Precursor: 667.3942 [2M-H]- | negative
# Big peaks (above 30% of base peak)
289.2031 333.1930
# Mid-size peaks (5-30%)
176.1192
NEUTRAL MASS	334.2005
FORMULA	C17H26N4O3
PRECURSOR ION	C34H51N8O6-
FRAGMENTS	333.1930 C17H25N4O3-; 289.2031 C16H25N4O-; 176.1192 C10H14N3-
SMILES	CC(C)CC(NC(=O)c1ccnc(N2CCN(C)CC2)c1)C(=O)O
INSTRUMENT	Bruker timsTOF Pro 2
COLLISION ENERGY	20/40/60 eV combined
CCS	260.2
